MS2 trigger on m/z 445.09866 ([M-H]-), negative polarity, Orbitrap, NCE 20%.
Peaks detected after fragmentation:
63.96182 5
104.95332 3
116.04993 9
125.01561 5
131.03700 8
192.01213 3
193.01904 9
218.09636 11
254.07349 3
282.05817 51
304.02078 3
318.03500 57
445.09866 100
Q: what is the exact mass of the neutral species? 446.1067
Which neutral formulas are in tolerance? C18H21F3N4O2S2 (+0.3 ppm), C22H23ClN2O4S (-1.7 ppm), C17H25F3O6S2 (+3.3 ppm), C14H24ClFN4O7S (+4.7 ppm); 160 CHNOPSFCl formulas within 5 ppm
Deduce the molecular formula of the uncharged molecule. C22H23ClN2O4S
Major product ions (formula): 318.03500 C16H13ClNO2S-; 304.02078 C15H11ClNO2S-; 192.01213 C9H6NO2S-; 116.04993 C8H6N-; 63.96182 O2S-
Candidate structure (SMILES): O=C(Cn1cc(S(=O)(=O)Cc2ccccc2Cl)c2ccccc21)NCC1CCCO1
